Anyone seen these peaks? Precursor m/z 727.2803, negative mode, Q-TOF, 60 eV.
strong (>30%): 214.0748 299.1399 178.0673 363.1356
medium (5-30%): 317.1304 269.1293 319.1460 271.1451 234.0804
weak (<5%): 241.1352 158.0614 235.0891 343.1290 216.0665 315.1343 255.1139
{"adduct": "[2M-H]-", "formula": "C18H21FN2O5", "groups": "carboxylic acid; amide; lactam; benzene ring; aryl fluoride", "smiles": "O=C(O)CN(C(=O)c1cc(N2CCCC2=O)ccc1F)C1CCOCC1", "name": "2-{1-[2-fluoro-5-(2-oxopyrrolidin-1-yl)phenyl]-N-(oxan-4-yl)formamido}acetic acid"}
